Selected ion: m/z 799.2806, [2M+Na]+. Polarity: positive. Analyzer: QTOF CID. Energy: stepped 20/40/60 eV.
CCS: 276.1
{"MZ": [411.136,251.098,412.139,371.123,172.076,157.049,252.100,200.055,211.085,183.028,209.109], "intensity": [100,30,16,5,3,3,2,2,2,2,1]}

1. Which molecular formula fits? C18H18F2N6O2
2. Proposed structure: O=C(Nc1nc2ccccn2n1)NC1CCN(c2ccccc2OC(F)F)C1
